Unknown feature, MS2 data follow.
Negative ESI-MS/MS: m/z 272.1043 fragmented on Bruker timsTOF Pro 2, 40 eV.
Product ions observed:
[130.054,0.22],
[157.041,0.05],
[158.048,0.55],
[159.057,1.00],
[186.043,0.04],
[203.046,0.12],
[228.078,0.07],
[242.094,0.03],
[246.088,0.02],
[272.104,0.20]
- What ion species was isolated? [M-H]-
- State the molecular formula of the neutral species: C14H15N3O3
- Annotation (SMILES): Oc1c(C(=O)N2CCOCC2)cnc2nc(C)ccc12
